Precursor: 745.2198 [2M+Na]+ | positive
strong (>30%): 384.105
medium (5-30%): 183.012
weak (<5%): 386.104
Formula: C19H20FNO3S
Instrument: Bruker timsTOF Pro 2
Collision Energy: 60 eV
Ccs: 258.7
